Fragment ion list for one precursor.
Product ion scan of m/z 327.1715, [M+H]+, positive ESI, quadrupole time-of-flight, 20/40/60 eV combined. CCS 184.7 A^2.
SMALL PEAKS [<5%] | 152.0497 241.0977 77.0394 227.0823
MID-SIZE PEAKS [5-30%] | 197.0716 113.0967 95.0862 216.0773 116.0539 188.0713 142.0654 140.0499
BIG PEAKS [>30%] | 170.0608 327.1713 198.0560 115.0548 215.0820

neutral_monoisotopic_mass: 326.1630
Give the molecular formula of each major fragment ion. 215.0820 C12H11N2O2+; 198.0560 C12H8NO2+; 170.0608 C11H8NO+
m/z 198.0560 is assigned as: C12H8NO2+
Formula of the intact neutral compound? C19H22N2O3
What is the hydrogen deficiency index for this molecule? 10
Please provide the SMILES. CC(NC(=O)c1ccc(Oc2ccccc2)cn1)C1CCOCC1
